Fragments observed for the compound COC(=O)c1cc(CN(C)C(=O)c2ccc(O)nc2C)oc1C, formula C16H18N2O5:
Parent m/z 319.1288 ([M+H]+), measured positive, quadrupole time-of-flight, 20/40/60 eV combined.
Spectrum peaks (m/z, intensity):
mz | rel_int | ion
65.0390 | 33 | C5H5+
79.0180 | 24 | C5H3O+
80.0500 | 60 | C5H6N+
93.0343 | 119 | C6H5O+
108.0451 | 171 | C6H6NO+
118.0298 | 28 | C7H4NO+
121.0293 | 818 | C7H5O2+
124.0769 | 41 | C7H10NO+
134.0611 | 42 | C8H8NO+
136.0403 | 771 | C7H6NO2+
149.0717 | 55 | C8H9N2O+
153.0556 | 1000 | C8H9O3+
167.0825 | 242 | C8H11N2O2+
259.1078 | 79 | C14H15N2O3+
276.0874 | 62 | 
287.1030 | 310 | C15H15N2O4+
319.1301 | 186 | C16H19N2O5+
